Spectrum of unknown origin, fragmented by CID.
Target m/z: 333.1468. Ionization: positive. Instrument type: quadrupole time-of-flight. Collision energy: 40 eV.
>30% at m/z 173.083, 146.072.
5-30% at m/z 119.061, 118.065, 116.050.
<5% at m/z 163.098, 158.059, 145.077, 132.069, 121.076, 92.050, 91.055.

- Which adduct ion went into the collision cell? [M+H]+
- Which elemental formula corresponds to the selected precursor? C18H17N6O+
- Can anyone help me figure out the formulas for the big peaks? 173.083 C9H9N4+, 119.061 C7H7N2+, 116.050 C8H6N+
- Composition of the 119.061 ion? C7H7N2+
- Loss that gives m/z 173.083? C9H8N2O
- So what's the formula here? C18H16N6O
- Rings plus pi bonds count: 14
- SMILES: Cc1ccc(CNC(=O)Cc2ccc(C#N)cc2)c(-n2cncn2)n1
- What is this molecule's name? 2-(4-cyanophenyl)-N-{[6-methyl-2-(1H-1,2,4-triazol-1-yl)pyridin-3-yl]methyl}acetamide
